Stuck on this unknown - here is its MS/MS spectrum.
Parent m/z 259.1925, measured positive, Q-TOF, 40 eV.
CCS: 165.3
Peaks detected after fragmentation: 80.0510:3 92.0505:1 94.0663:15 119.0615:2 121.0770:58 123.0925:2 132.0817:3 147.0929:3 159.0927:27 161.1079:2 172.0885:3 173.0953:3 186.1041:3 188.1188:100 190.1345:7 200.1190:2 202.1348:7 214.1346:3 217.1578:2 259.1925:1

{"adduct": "[M+H]+", "formula": "C15H22N4", "smiles": "CN(C)C1CN(c2nc(C3CC3)nc3c2CCC3)C1"}
